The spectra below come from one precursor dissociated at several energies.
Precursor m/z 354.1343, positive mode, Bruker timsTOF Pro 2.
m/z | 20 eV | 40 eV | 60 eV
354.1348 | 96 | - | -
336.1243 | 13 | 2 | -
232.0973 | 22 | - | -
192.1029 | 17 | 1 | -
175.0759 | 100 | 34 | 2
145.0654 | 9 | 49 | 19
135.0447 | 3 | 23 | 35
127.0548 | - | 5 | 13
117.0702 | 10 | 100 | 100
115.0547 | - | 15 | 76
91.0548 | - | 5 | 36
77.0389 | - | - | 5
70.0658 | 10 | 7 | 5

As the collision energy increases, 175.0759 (C11H11O2+) gives way to 117.0702 (C9H9+) as the dominant ion.
1. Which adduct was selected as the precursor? [M+H]+
2. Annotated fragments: 336.1243 C20H18NO4+; 232.0973 C13H14NO3+; 192.1029 C11H14NO2+; 175.0759 C11H11O2+; 145.0654 C10H9O+; 135.0447 C8H7O2+; 127.0548 C10H7+; 117.0702 C9H9+
3. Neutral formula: C20H19NO5
4. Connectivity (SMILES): O=C(O)c1cccc(CC(=O)N2CCCC2c2ccc3c(c2)OCO3)c1
